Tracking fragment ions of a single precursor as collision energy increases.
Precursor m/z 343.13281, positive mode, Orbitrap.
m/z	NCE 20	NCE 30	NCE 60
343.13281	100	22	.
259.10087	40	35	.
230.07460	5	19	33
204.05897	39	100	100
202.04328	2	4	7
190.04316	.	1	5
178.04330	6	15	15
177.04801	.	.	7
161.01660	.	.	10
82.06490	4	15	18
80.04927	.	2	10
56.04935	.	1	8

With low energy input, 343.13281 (C16H19N6OS+) is the prominent product ion; with high energy input, 204.05897 (C10H10N3S+) is.
adduct: [M+H]+
fragments: 259.10087 C13H15N4S+, 230.07460 C12H12N3S+, 204.05897 C10H10N3S+, 178.04330 C8H8N3S+, 161.01660 C8H5N2S+, 82.06490 C5H8N+, 80.04927 C5H6N+
formula: C16H18N6OS
smiles: Cc1nc(CN2CCN(c3ccc(-c4cccs4)nn3)CC2)no1
